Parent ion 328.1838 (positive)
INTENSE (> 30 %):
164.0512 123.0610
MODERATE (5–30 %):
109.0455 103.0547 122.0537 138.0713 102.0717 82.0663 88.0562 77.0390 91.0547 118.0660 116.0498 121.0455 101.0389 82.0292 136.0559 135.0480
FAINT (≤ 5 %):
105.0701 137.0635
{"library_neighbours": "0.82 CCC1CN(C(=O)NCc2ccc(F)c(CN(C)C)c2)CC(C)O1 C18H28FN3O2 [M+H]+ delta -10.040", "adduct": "[M+H]+", "formula": "C16H23F2N3O2", "name": "N-({3-[(dimethylamino)methyl]-4-fluorophenyl}methyl)-4-fluoro-2-(hydroxymethyl)pyrrolidine-1-carboxamide", "smiles": "CN(C)Cc1cc(CNC(=O)N2CC(F)CC2CO)ccc1F", "instrument": "Bruker timsTOF Pro 2", "collision_energy": "60 eV", "ccs": "165.9"}
